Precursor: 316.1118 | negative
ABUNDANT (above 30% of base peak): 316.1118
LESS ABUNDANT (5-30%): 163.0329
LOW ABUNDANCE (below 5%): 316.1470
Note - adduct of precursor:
[M-H]-
Possible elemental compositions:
C8H23N5O4S2 (-0.2 ppm), C11H20ClN7S (+0.4 ppm), C15H21ClFNO3 (-1.0 ppm), C16H19N3O2S (-2.3 ppm), C24H15N (-4.3 ppm); 24 CHNOPSFCl formulas within 5 ppm
From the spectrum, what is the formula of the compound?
C16H19N3O2S
Exercise: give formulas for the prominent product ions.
163.0329 C8H7N2S-
Structure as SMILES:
CC(=O)N1CCC(C(=O)Nc2nc3c(C)cccc3s2)CC1
Which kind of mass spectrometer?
Orbitrap ID-X
Energy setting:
20% (normalized)
